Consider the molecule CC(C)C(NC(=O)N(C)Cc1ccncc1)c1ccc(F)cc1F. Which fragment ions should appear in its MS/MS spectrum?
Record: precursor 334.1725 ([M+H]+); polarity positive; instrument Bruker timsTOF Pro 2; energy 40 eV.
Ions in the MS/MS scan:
121.0763	999	C7H9N2+
127.0357	473	C7H5F2+
80.0494	98	C5H6N+
165.0899	52	C8H11N3O+
109.0524	44	C6H7NO+
141.0513	38
107.0604	30	C6H7N2+
123.0916	29	C7H11N2+
94.0652	26	C6H8N+
108.0676	25	C6H8N2+
